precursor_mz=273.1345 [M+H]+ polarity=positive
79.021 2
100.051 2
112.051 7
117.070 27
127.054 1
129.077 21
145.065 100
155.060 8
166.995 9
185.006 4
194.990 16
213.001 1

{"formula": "C14H16N4O2", "precursor_ion": "C14H17N4O2+", "fragments": "145.065 C10H9O+; 129.077 C4H9N4O+; 117.070 C9H9+; 112.051 C4H6N3O+", "rdbe": "9", "smiles": "O=C(NCCc1n[nH]c(=O)[nH]1)C1CC1c1ccccc1", "instrument": "Orbitrap ID-X", "collision_energy": "30% (normalized)"}
